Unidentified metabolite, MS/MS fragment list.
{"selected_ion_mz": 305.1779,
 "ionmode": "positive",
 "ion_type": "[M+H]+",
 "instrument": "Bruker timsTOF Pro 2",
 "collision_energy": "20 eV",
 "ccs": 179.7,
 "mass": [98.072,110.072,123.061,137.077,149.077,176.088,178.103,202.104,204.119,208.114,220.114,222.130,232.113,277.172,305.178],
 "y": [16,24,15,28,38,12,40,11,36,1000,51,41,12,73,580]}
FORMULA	C16H21FN4O
GROUPS	tertiary amine; benzene ring; morpholine; aryl fluoride
SMILES	CCn1nncc1CN1CCOC(c2ccc(F)c(C)c2)C1
